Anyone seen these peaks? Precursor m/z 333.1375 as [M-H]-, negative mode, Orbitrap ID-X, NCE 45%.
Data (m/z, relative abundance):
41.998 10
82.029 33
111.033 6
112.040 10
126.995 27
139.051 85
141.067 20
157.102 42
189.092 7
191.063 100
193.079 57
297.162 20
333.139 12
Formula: C18H23ClN2O2
Which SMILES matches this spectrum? O=C1CCC(C(=O)NCC2(c3ccc(Cl)cc3)CCCCC2)N1
What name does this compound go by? N-{[1-(4-chlorophenyl)cyclohexyl]methyl}-5-oxopyrrolidine-2-carboxamide
